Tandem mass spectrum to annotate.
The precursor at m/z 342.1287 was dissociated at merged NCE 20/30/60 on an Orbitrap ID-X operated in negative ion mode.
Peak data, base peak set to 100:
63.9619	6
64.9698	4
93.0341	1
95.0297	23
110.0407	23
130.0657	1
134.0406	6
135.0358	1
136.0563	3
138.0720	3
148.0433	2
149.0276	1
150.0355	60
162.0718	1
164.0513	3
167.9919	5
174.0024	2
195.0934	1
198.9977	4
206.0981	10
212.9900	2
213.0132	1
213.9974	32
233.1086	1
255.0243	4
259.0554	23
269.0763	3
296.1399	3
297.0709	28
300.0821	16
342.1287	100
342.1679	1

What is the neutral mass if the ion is [M-H]-? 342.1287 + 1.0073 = 343.1360 Da.
27 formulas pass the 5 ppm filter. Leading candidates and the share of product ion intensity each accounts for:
C15H22FN3O3S -1.8 ppm, 100%
C13H16F3N7O -2.5 ppm, 79%
C15H20ClF2N5 -4.5 ppm, 85%
In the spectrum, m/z 63.9619 is attributed to O2S- from C15H22FN3O3S, which C15H20ClF2N5 cannot reproduce.
Looks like C15H22FN3O3S is the answer: fragments fit, -1.8 ppm, RDBE 6.
Breaking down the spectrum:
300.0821 C12H15FN3O3S-, loss of C3H6
297.0709 C13H14FN2O3S-, loss of dimethylamine or ethylamine (C2H7N)
259.0554 C10H12FN2O3S-, loss of C5H9N
213.9974 C8H5FNO3S-, loss of C7H16N2
150.0355 C8H5FNO-, loss of C7H16N2O2S
134.0406 C8H5FN-, loss of C7H16N2O3S
110.0407 C6H5FN-, loss of C9H16N2O3S
95.0297 C6H4F-, loss of C9H17N3O3S
63.9619 O2S-, loss of C15H21FN3O
Each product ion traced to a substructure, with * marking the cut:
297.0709 *C(=O)CNc1ccc(F)cc1S(=O)(=O)NC1CC(C)C1
259.0554 *S(=O)(=O)c1cc(F)ccc1NCC(=O)N(C)C
213.9974 *C(=O)CNc1ccc(F)cc1S(*)(=O)=O
150.0355 *C(=O)CNc1ccc(F)cc1*
Note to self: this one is CC1CC(NS(=O)(=O)c2cc(F)ccc2NCC(=O)N(C)C)C1, C15H22FN3O3S.
